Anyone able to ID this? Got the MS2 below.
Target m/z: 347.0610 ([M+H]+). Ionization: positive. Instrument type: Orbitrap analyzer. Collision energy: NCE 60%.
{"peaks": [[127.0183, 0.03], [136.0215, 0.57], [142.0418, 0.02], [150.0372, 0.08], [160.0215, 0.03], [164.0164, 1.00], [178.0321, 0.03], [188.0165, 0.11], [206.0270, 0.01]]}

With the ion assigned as [M+H]+, the free molecule has mass 347.0610 - 1.0073 = 346.0537.
Taking C17H15ClN2O2S from the 62 candidates at 5 ppm (-1.6 ppm error, RDBE 11).
Product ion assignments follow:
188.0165 C10H6NOS+, loss of C7H10ClNO
178.0321 C9H8NOS+, loss of C8H8ClNO
164.0164 C8H6NOS+, loss of C9H10ClNO
150.0372 C8H8NS+, loss of C9H8ClNO2
136.0215 C7H6NS+, loss of C10H10ClNO2
127.0183 C9H3O+, loss of C8H13ClN2OS
Fragment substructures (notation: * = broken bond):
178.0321 *CC1Sc2ccccc2NC1=O
164.0164 *C1Sc2ccccc2NC1=O
Formula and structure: C17H15ClN2O2S; c1ccc2c(c1)NC(=O)C(CC(=O)N(C)c1ccc(Cl)cc1)S2
